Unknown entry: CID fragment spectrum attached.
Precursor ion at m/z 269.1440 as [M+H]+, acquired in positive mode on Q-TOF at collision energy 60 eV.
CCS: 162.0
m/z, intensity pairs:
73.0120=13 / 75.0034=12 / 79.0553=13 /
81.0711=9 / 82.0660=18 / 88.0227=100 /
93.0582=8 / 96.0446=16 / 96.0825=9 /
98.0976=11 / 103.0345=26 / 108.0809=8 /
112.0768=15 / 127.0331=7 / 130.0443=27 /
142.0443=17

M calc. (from [M+H]+): 269.1440 - 1.0073 = 268.1367 Da
For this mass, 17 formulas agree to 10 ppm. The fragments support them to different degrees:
C9H21FN4O2S -0.8 ppm, 72%
C10H25N2O2PS -2.7 ppm, 74%
C12H20N4OS +3.5 ppm, 88%
The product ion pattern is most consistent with C12H20N4OS (mass error +3.5 ppm, RDBE 5).
Main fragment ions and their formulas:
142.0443 C5H8N3S+, loss of C7H13NO
130.0443 C4H8N3S+, loss of C8H13NO
112.0768 C6H10NO+, loss of C6H11N3S
98.0976 C6H12N+, loss of C6H9N3OS
96.0825 C6H10N+, loss of C6H11N3OS
96.0446 C5H6NO+, loss of C7H15N3S
82.0660 C5H8N+, loss of C7H13N3OS
81.0711 C6H9+, loss of C6H12N4OS
79.0553 C6H7+, loss of C6H14N4OS
Observed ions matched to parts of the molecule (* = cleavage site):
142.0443 *C(*)Nc1nc(CC)ns1
130.0443 *Nc1nc(CC)ns1
98.0976 *NCC(*)(CC)CC
96.0825 *NCC(*)(CC)CC
The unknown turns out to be 4,4-diethyl-3-[(3-ethyl-1,2,4-thiadiazol-5-yl)amino]pyrrolidin-2-one; its formula is C12H20N4OS and its SMILES is CCc1nsc(NC2C(=O)NCC2(CC)CC)n1.
